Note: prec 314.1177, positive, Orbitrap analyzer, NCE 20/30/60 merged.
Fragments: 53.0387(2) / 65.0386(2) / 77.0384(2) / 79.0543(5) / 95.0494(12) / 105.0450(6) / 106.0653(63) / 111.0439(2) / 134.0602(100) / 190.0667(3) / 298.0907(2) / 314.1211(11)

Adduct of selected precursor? [M+H-H2O]+
Formulas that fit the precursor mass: C21H17NO3 (+0.4 ppm), C11H15F2N7O3 (+1.6 ppm), C9H17F4N7S (+2.3 ppm), C12H26ClNO5S (-3.1 ppm), C15H18N5O2P (+3.6 ppm); 30 CHNOPSFCl formulas within 5 ppm
State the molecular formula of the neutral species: C21H17NO3
Give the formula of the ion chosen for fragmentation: C21H16NO2+
Present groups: carboxylic acid; amide; benzene ring
2D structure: CN(C(=O)c1ccccc1-c1ccccc1C(=O)O)c1ccccc1
